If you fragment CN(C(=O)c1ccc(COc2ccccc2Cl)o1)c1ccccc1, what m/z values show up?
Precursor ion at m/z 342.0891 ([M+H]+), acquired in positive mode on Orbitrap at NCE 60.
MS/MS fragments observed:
52.0305 (186, C4H4+), 80.0253 (204), 81.0331 (387, C5H5O+), 106.0647 (269, C7H8N+), 107.0725 (999, C7H9N+), 108.0202 (383), 129.0695 (62, C10H9+), 134.0596 (258, C8H8NO+), 143.0726 (51, C10H9N+), 144.0805 (45, C10H10N+), 145.0643 (66, C10H9O+), 157.0643 (67, C11H9O+), 158.0960 (88, C11H12N+), 186.0911 (109, C12H12NO+), 215.0940 (116, C13H13NO2+)
